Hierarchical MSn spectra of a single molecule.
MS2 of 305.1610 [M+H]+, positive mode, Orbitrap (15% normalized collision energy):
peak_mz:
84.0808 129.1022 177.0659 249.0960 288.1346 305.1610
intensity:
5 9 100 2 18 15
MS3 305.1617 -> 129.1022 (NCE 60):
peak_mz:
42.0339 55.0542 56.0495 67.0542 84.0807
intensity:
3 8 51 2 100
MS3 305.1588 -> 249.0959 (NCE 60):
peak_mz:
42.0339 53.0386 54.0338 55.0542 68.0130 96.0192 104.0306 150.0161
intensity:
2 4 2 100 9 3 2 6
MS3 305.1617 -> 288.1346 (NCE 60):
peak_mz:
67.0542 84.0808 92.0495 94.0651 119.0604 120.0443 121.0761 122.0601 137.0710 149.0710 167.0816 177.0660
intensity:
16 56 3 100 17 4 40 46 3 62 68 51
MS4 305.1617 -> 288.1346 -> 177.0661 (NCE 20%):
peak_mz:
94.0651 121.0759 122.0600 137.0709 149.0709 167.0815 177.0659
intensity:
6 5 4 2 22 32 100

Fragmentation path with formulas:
C15H21N4O3+ -(C9H8N2O2)-> C6H13N2O+
C15H21N4O3+ -(H3N)-> C15H18N3O3+ -(C6H9NO)-> C9H9N2O2+
Q: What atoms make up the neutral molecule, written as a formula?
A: C15H20N4O3
Q: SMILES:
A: NC(=O)C1CCCCN1C(=O)Cn1cnc2c(c1=O)CCC2
